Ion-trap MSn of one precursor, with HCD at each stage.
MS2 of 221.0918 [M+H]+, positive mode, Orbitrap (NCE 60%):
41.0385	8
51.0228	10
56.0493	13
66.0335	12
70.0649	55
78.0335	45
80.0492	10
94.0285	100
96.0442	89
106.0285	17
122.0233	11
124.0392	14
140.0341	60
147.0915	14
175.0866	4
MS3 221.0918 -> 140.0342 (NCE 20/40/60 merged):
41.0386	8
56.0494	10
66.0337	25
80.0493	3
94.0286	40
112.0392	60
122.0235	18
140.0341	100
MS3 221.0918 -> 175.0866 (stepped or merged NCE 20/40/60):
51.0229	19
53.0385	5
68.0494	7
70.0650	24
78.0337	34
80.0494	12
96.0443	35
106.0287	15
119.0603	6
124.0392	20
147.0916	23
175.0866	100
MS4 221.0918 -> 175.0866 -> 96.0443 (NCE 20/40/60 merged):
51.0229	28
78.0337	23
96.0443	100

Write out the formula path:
C11H13N2O3+ -(CH2O2)-> C10H11N2O+ -(C5H5N)-> C5H6NO+
Q: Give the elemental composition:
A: C11H12N2O3
Q: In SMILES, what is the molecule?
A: O=C(O)c1cccc(C(=O)N2CCCC2)n1
